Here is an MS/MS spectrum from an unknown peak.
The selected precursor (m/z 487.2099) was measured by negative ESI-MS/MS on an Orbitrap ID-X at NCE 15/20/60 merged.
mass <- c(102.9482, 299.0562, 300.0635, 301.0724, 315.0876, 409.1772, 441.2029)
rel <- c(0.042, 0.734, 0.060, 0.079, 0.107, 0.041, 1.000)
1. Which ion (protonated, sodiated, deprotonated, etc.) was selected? [M+HCOO]-
2. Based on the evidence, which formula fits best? C25H26N6O2
3. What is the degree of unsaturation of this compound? 16
4. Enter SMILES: COc1cc2ncnc(Nc3cccc(C#C)c3)c2cc1NC(=O)N1CC2CCN(C)C2C1
5. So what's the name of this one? Theliatinib
